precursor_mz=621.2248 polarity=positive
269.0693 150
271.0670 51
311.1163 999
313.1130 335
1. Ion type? [2M+H]+
2. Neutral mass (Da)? 310.1084
3. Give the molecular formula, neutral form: C15H19ClN2O3
4. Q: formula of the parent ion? C30H39Cl2N4O6+
5. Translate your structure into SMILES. CC(C)Oc1c(Cl)cccc1NC(=O)C1CCCC(=O)N1
6. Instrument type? Bruker timsTOF Pro 2
7. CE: 20 eV
8. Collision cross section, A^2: 229.1
